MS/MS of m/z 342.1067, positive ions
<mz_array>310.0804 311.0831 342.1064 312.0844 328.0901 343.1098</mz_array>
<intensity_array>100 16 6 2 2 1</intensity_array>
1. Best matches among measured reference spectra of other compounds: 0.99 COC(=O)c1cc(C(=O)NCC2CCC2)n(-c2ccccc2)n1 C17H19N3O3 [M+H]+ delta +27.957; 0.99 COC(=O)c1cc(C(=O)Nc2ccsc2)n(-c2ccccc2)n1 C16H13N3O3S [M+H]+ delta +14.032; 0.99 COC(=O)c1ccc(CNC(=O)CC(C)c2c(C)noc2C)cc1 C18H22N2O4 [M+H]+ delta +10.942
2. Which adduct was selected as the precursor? [M+H]+
3. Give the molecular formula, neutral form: C15H14F3N3O3
4. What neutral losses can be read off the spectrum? CH4O (methanol) to 310.0804
5. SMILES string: COC(=O)c1cc(C(=O)N(C)CC(F)(F)F)n(-c2ccccc2)n1
6. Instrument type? Bruker timsTOF Pro 2
7. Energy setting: 20 eV
8. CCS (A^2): 171.9
